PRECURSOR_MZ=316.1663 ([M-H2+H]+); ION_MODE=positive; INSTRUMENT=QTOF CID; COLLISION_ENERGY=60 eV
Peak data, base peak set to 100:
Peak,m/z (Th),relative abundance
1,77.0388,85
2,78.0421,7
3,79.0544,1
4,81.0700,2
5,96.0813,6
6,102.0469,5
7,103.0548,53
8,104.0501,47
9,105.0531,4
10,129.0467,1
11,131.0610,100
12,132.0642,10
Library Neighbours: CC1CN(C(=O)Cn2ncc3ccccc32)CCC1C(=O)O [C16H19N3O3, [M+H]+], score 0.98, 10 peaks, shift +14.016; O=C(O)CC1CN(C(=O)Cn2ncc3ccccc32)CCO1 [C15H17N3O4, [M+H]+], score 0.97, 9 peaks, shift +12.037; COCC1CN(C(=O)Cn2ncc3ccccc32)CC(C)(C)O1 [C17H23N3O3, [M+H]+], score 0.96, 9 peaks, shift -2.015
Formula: C17H23N3O3
Name: N-[(2S)-1-hydroxy-3-(4-hydroxyphenyl)propan-2-yl]-5-methyl-1-(propan-2-yl)-1H-pyrazole-3-carboxamide
Smiles: Cc1cc(C(=O)NC(CO)Cc2ccc(O)cc2)nn1C(C)C
